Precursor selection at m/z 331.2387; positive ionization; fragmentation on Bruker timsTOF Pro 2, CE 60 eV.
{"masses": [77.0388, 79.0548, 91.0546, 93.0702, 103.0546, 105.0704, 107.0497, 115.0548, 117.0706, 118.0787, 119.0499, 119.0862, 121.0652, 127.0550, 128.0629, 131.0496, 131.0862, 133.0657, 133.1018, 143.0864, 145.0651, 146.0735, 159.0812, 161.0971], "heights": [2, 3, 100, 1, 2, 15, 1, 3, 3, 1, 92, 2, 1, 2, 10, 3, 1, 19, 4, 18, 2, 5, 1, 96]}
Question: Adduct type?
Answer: [M+H]+
Question: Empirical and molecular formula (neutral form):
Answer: C20H30N2O2
Question: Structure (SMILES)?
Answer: CCCC(=O)NC1CCCN(Cc2ccc3c(c2)CC(C)(C)O3)C1
